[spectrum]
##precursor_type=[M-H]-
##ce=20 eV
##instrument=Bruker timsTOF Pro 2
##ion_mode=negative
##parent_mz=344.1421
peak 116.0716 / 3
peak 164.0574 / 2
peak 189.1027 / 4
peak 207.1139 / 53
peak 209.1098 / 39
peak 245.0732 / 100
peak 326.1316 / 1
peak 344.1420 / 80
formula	C18H20FN3O3
smiles	Cc1ccc(C(=O)N(CC(=O)Nc2ccc(F)cc2)C(C)C)c(=O)[nH]1
